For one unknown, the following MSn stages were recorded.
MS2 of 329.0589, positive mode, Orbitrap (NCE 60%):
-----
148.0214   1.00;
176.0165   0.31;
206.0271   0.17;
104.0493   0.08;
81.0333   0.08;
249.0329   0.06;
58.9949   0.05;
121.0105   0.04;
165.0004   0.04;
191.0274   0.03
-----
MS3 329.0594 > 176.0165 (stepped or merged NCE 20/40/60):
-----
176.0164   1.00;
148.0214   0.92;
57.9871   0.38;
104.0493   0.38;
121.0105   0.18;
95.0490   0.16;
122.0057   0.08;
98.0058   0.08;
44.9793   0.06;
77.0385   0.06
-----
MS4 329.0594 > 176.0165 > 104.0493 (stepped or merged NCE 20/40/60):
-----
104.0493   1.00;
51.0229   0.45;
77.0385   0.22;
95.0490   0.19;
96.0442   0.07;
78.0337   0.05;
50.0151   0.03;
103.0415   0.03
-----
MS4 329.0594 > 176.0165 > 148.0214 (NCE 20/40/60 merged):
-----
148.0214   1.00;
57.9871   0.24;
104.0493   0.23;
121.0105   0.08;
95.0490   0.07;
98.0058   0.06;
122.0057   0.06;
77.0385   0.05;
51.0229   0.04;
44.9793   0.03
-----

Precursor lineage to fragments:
C16H13N2O4S+ -(C7H7NO3)-> C9H6NOS+ -(CO)-> C8H6NS+
Question: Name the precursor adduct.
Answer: [M+H]+
Question: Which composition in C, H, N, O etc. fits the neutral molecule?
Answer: C16H12N2O4S
Question: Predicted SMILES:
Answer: O=C(NCc1ccoc1)c1cnc(-c2ccc3c(c2)OCO3)s1
